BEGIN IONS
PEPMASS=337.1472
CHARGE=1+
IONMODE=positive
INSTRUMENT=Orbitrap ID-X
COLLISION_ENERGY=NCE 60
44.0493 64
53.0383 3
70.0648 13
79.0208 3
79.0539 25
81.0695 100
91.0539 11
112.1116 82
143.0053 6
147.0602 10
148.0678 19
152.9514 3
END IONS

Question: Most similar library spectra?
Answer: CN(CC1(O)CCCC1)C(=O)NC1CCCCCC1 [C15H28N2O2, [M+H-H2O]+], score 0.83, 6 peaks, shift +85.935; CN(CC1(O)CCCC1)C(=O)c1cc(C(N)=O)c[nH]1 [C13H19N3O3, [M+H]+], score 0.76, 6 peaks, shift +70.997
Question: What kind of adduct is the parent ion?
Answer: [M+H-H2O]+
Question: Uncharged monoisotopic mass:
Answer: 354.1510
Question: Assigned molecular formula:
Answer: C18H24ClFN2O2
Question: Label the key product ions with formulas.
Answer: 112.1116 C7H14N+, 81.0695 C6H9+, 44.0493 C2H6N+
Question: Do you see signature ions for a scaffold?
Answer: 91.0539 = benzyl/tropylium
Question: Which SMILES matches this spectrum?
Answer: CN(CC1(O)CCCC1)C(=O)NC1CC(c2ccc(F)c(Cl)c2)C1
